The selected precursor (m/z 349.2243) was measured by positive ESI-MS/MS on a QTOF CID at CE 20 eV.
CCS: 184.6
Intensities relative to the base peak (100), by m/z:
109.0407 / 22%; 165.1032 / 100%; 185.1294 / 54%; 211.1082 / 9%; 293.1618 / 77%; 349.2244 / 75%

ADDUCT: [M+H]+
NEUTRAL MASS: 348.2161
PRECURSOR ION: C18H29N4O3+
FRAGMENTS: 293.1618 C14H21N4O3+; 211.1082 C10H15N2O3+; 185.1294 C9H17N2O2+; 165.1032 C9H13N2O+; 109.0407 C5H5N2O+
NEUTRAL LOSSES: C4H8 (butene) to 293.1618
FORMULA: C18H28N4O3
RDBE: 7
GROUPS: amide, piperidine, morpholine, pyrazole
SMILES: CC(C)(C)n1cc(C(=O)N2CCC3OCCN(C(C)=O)C3C2)c(C)n1
